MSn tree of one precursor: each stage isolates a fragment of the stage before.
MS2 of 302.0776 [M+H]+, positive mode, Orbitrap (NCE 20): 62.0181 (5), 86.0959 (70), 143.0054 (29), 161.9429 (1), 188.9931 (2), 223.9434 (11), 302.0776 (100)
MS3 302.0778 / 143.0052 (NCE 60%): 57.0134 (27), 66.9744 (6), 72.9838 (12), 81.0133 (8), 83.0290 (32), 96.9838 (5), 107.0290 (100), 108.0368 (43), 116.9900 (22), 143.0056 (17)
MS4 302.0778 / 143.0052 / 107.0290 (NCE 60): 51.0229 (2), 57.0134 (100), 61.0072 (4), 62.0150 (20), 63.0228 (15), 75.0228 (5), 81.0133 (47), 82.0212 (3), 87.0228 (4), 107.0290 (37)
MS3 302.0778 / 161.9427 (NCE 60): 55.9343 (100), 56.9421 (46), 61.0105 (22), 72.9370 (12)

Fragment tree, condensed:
C14H18ClFNOS+, minus C7H13NOS gives C7H5ClF+, minus ClH gives C7H4F+
formula	C14H17ClFNOS
smiles	Fc1cccc(Cl)c1CSCC(=O)N1CCCCC1
